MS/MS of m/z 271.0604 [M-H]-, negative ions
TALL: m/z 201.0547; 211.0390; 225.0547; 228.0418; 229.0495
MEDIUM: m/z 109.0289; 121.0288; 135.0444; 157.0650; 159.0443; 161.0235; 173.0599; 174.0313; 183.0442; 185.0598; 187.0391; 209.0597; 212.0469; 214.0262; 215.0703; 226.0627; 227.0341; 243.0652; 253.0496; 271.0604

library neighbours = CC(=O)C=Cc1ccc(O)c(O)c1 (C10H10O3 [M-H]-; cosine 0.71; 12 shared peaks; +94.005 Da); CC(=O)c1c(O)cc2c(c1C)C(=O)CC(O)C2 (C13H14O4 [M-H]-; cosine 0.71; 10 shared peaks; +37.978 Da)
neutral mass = 272.0685
formula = C15H12O5
precursor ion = C15H11O5-
smiles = O=C1COc2cc(O)ccc2-c2cc(O)c(O)cc2C1
name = Protosappanin A
main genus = Biancaea
instrument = Orbitrap ID-X
collision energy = NCE 45%
